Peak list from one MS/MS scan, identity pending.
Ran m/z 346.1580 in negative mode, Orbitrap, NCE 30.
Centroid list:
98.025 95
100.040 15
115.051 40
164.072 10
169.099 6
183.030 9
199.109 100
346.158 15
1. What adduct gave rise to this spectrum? [M-H]-
2. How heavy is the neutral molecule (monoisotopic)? 347.1645
3. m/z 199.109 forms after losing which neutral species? C9H6FN
4. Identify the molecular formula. C18H22FN3O3
5. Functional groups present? amide; alcohol; benzene ring; indole; pyrrolidine; aryl fluoride
6. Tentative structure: CC(=O)NC(Cc1c[nH]c2cc(F)ccc12)C(=O)N1CCC(CO)C1
